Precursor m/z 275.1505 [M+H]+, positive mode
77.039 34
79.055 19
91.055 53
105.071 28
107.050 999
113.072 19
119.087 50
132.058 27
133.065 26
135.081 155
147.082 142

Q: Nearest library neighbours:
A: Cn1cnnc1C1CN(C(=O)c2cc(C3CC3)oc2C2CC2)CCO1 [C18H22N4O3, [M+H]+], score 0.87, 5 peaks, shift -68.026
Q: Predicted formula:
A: C14H18N4O2
Q: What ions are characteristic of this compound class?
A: 107.050 = hydroxybenzyl, 91.055 = benzyl/tropylium, 77.039 = phenyl
Q: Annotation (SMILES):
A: CC(Cc1ccc(O)cc1)N(C)C(=O)Cn1ccnn1
Q: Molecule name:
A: N-[1-(4-hydroxyphenyl)propan-2-yl]-N-methyl-2-(1H-1,2,3-triazol-1-yl)acetamide
Q: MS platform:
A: Bruker timsTOF Pro 2
Q: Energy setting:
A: 40 eV
Q: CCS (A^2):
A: 161.3
